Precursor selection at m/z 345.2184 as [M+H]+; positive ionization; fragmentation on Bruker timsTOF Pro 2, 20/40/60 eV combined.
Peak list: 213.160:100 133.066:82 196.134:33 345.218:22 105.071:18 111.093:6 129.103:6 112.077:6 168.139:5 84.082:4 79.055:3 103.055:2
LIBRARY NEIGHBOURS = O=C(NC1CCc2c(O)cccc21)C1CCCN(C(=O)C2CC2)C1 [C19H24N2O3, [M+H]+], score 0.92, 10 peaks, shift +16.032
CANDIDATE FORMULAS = C10H29FN8O2S (-2.0 ppm), C11H30FN6O3P (+3.0 ppm), C20H28N2O3 (+3.3 ppm), C17H32N2O3S (-6.5 ppm); 26 CHNOPSFCl formulas within 10 ppm
FORMULA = C20H28N2O3
FRAGMENTS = 213.160 C11H21N2O2+, 196.134 C11H18NO2+, 133.066 C9H9O+
DIAGNOSTIC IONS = 84.082 = tetrahydropyridinium (piperidine type)
SMILES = CC(C)(C)C(=O)N1CCCC(C(=O)NC2CCc3c(O)cccc32)C1
